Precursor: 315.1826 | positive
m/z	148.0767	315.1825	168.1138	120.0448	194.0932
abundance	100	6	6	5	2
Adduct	[M+H]+
Neutral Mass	314.1743
Formula	C17H22N4O2
Fragments	168.1138 C8H14N3O+, 148.0767 C9H10NO+, 120.0448 C7H6NO+
Rdbe	9
Smiles	Cc1cnn(C2C(O)CC2NC(=O)c2cc[nH]c2C2CCC2)c1
Instrument	Bruker timsTOF Pro 2
Collision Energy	20 eV
Ccs	177.9
